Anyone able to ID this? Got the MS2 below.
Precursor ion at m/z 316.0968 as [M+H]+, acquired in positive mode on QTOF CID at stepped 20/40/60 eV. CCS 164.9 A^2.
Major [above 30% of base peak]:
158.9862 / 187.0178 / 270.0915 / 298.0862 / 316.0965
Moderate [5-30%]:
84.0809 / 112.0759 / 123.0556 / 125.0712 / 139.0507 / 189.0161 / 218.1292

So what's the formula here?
C12H17N3O5S
Inferred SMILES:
C1CCN(S(=O)(=O)c2cnn3c2OCCC3)CC1C(=O)O
